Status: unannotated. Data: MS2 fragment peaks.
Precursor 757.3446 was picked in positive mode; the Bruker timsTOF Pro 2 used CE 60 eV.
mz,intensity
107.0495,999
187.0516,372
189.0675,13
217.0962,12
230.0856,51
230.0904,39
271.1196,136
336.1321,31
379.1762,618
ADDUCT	[2M+H]+
FORMULA	C21H22N4O3
SMILES	c1(CN2CCN(C(=O)c3cccc(-c4nnc(C)o4)c3)CC2)cccc(O)c1
NAME	3-({4-[3-(5-methyl-1,3,4-oxadiazol-2-yl)benzoyl]piperazin-1-yl}methyl)phenol
